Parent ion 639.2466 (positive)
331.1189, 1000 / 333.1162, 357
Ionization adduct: [2M+Na]+
What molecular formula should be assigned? C16H21ClN2O2
Instrument: Bruker timsTOF Pro 2
CE: 20/40/60 eV combined
CCS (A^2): 242.0
